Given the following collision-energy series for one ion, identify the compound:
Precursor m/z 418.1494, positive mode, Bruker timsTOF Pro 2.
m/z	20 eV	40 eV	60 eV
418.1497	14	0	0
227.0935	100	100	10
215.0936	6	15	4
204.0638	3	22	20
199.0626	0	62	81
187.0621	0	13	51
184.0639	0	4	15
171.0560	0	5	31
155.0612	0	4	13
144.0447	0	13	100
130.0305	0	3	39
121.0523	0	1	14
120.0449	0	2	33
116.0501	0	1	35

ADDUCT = [M+H]+
FRAGMENTS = 204.0638 C9H9F3NO+, 120.0449 C7H6NO+
FORMULA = C20H18F3N5O2
SMILES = CCn1c(=O)c2ccccc2n2c(CNc3ccccc3OCC(F)(F)F)nnc12
NAME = 4-ethyl-1-({[2-(2,2,2-trifluoroethoxy)phenyl]amino}methyl)-4H,5H-[1,2,4]triazolo[4,3-a]quinazolin-5-one
